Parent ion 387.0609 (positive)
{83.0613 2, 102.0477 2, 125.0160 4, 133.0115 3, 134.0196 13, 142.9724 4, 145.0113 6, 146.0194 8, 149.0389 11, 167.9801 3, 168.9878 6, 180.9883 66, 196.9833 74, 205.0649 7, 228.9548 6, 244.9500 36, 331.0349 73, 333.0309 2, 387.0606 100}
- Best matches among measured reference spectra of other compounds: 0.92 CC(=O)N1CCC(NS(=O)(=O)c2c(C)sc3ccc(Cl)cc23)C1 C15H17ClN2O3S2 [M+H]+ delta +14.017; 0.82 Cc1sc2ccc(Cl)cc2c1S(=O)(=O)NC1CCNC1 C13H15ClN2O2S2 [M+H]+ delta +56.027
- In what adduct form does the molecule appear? [M+H]+
- What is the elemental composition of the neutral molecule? C16H19ClN2O3S2
- Are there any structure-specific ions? 125.0160 = chlorobenzyl
- What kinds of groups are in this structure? amide, sulfonamide, benzene ring, pyrrolidine, thiophene, aryl chloride
- Structure, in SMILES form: CCC(=O)N1CCC(NS(=O)(=O)c2c(C)sc3ccc(Cl)cc23)C1
- Instrument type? Bruker timsTOF Pro 2
- CE: stepped 20/40/60 eV
- Collision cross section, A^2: 183.7
